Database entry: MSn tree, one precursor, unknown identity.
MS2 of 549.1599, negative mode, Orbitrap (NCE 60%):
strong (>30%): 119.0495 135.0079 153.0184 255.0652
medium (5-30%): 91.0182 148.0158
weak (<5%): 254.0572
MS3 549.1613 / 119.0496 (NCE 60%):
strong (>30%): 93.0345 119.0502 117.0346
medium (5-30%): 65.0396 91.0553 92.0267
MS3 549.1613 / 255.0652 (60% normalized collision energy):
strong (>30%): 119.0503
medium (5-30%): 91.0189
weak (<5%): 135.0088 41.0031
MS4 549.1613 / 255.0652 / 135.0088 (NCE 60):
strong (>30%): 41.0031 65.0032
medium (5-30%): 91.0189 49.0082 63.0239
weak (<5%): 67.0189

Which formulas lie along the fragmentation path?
C26H29O13-, minus C18H22O12 gives C8H7O-
C26H29O13-, minus C11H18O9 gives C15H11O4-, minus C8H8O gives C7H3O3-
1. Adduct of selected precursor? [M-H]-
2. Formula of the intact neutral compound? C26H30O13
3. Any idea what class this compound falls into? Phenylpropanoids and polyketides / Flavonoids
4. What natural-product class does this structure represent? Shikimates and Phenylpropanoids > Flavonoids > Chalcones
5. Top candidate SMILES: O=C(C=Cc1ccc(OC2OC(CO)C(O)C(O)C2OC2OCC(O)(CO)C2O)cc1)c1ccc(O)cc1O
6. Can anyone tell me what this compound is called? Isoliquiritin apioside
7. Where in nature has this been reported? Glycyrrhiza uralensis, Glycyrrhiza inflata, Glycyrrhiza glabra, Glycyrrhiza aspera
